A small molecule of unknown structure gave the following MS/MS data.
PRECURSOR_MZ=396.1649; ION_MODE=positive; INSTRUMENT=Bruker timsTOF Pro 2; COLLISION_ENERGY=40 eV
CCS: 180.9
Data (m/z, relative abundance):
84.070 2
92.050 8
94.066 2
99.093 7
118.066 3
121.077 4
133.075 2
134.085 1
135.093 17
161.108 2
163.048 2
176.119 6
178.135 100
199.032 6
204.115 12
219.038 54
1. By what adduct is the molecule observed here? [M+H]+
2. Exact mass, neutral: 395.1569
3. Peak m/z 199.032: C8H5F2N2O2+
4. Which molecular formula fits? C18H20F3N5O2
5. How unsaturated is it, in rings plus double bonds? 10
6. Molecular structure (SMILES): O=C(Nc1cccn(CC(F)(F)F)c1=O)N1CCN(Cc2ccccn2)CC1
